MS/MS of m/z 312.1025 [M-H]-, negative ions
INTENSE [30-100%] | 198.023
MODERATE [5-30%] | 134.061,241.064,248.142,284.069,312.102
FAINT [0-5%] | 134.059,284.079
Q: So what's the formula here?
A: C13H19N3O4S
Q: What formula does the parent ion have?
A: C13H18N3O4S-
Q: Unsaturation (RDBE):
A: 6
Q: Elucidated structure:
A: CCN(CC(=O)NC)S(=O)(=O)c1ccc(C)c(C(N)=O)c1
Q: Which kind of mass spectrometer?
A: Bruker timsTOF Pro 2
Q: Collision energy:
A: stepped 20/40/60 eV
Q: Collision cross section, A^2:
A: 165.8
